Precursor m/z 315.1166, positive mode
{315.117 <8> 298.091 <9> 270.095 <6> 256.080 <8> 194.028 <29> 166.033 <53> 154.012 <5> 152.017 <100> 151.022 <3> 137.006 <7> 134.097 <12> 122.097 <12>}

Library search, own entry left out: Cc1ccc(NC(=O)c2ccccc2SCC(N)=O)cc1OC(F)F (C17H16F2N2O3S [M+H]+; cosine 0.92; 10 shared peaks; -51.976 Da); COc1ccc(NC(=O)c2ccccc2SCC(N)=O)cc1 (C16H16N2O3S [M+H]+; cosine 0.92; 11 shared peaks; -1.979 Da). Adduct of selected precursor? [M+H]+. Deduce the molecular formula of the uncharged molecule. C17H18N2O2S. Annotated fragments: 298.091 C17H16NO2S+, 270.095 C16H16NOS+, 256.080 C15H14NOS+, 194.028 C9H8NO2S+, 166.033 C8H8NOS+, 151.022 C8H7OS+, 137.006 C7H5OS+, 122.097 C8H12N+. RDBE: 10. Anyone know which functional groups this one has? amide, thioether, benzene ring. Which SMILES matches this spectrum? Cc1cccc(N(C)C(=O)c2ccccc2SCC(N)=O)c1. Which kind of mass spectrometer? Bruker timsTOF Pro 2. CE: 20 eV. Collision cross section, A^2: 168.0.
